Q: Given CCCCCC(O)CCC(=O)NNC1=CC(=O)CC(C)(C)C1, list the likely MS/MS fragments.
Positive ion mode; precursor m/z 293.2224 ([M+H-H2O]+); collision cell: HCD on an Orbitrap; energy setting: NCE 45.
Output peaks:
mzs = [55.0539, 68.0127, 69.0695, 71.0850, 83.0487, 111.0800, 124.0755, 138.0910, 140.1065, 155.1174]
intensities = [0.27, 0.35, 0.51, 0.26, 0.84, 0.17, 0.15, 0.29, 0.29, 1.00]
label = ["C4H7+", "C3H2NO+", "C5H9+", "C5H11+", "C5H7O+", "C7H11O+", "C7H10NO+", "C8H12NO+", "C8H14NO+", "C8H15N2O+"]
